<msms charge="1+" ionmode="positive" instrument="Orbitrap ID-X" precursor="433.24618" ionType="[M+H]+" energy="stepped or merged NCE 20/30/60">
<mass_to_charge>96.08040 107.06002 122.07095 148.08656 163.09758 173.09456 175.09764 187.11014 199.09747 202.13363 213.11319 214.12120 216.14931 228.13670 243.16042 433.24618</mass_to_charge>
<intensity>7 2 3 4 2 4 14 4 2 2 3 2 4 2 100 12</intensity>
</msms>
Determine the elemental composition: C23H28N8O. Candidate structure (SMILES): c1(OCC2CCN(c3cc(C)nc4cc(C)nn34)CC2)cc(-n2nc(C)cc2C)ncn1.
